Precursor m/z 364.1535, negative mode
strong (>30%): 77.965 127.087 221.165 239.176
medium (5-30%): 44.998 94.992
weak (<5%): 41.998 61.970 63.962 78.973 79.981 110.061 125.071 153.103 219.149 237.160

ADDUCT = [M+HCOO]-
CANDIDATE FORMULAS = C19H20F3N (+1.6 ppm), C17H17N7 (+2.4 ppm), C16H22ClN5 (-3.4 ppm), C11H24F3N3O2S (+3.6 ppm), C13H25N3O4S (-4.0 ppm); 15 CHNOPSFCl formulas within 5 ppm
FORMULA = C13H25N3O4S
FRAGMENTS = 239.176 C13H23N2O2-, 221.165 C13H21N2O-, 127.087 C6H11N2O-, 94.992 H3N2O2S-, 77.965 NO2S-
SMILES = NS(=O)(=O)N1CCC(C(=O)NC2CCC(CO)CC2)CC1
INSTRUMENT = Orbitrap ID-X
COLLISION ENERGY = 60% (normalized)
